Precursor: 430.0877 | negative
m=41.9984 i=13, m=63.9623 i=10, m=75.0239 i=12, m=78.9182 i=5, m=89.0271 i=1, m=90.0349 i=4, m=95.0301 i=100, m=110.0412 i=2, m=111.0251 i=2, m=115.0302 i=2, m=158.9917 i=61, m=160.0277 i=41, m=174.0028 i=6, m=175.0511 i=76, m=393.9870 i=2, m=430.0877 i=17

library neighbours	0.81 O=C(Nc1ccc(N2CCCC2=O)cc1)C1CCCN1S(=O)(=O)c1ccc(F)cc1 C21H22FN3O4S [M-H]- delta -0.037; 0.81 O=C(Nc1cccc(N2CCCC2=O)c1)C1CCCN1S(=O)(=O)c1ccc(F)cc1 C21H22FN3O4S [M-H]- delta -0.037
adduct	[M-H]-
formula	C20H18FN3O5S
smiles	CN1C(=O)c2cccc(NC(=O)C3CCCN3S(=O)(=O)c3ccc(F)cc3)c2C1=O
instrument	Orbitrap ID-X, MSn scans merged into one pseudo-MS2
collision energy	stepped or merged NCE 20/40/45/60
